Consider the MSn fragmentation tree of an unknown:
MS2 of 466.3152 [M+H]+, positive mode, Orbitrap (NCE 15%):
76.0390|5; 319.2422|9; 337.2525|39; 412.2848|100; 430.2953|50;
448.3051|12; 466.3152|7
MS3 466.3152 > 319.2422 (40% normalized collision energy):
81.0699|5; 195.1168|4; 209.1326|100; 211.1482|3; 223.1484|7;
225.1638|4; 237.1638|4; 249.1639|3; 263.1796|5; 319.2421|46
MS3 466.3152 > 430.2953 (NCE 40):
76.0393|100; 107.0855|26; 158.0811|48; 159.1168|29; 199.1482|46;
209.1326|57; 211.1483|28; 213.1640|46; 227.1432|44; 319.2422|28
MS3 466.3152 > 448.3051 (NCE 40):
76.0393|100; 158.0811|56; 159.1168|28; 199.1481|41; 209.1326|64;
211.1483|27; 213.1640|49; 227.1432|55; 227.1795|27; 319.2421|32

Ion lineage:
C26H44NO6+ -(H4O2)-> C26H40NO4+
C26H44NO6+ -(H2O)-> C26H42NO5+
Formula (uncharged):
C26H43NO6
Name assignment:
Glycocholic acid
What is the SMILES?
CC(CCC(=O)NCC(=O)O)C1CCC2C3C(O)CC4CC(O)CCC4(C)C3CC(O)C12C
